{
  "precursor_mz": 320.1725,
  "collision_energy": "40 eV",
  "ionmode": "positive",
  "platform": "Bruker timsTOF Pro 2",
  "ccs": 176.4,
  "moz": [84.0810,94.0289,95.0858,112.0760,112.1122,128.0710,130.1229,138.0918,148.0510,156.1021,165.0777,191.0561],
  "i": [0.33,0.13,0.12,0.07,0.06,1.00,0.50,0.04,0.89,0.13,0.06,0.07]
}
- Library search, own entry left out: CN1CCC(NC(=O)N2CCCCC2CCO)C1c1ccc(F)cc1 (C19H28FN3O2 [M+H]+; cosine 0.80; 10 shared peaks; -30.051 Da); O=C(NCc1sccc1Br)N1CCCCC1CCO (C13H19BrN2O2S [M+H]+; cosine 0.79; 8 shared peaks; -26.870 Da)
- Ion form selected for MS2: [M+H]+
- Possible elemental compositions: C15H21N5O3 (+2.5 ppm), C11H25F3N3O2P (+4.9 ppm), C9H22N9O2P (+5.7 ppm), C14H25NO7 (+6.6 ppm); 20 CHNOPSFCl formulas within 10 ppm
- Identify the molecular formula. C15H21N5O3
- Which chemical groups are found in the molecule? alcohol, urea, piperidine, furan
- SMILES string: O=C(NCc1nc(-c2ccco2)n[nH]1)N1CCCCC1CCO
